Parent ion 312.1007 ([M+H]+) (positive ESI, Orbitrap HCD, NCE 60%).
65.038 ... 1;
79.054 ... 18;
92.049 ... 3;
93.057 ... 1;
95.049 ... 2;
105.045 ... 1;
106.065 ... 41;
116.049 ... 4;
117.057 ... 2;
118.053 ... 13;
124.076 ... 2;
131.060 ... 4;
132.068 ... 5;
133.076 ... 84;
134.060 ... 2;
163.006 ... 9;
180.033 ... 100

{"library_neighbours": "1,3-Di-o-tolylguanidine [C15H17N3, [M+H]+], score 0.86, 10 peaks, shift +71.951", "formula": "C16H14ClN5", "fragments": "180.033 C8H7ClN3+, 133.076 C8H9N2+, 106.065 C7H8N+", "smiles": "Clc1ccc2ncnc(N3C4CCC3c3cn[nH]c3C4)c2c1"}
